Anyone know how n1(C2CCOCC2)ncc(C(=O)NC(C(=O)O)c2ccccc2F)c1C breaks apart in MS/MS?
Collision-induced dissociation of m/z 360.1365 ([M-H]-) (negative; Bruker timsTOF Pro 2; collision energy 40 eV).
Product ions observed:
81.0465 999
85.0252 21
95.0303 522
102.0356 793
106.0401 915
132.0571 293
135.0569 417
135.0939 738
165.1045 265
190.0986 299
208.0145 21
Ion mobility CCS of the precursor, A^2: 276.9
